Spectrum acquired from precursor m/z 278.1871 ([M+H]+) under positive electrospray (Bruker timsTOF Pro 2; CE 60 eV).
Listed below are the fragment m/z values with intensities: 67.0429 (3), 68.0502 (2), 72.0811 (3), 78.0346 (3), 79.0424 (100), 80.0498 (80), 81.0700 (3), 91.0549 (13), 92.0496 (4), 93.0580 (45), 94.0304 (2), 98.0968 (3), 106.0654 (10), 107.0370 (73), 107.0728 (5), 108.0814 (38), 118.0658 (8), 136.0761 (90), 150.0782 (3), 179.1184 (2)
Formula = C15H23N3O2
Smiles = C1(C(C)C)C(=O)NCCN1C(=O)c1cc[nH]c1CCC
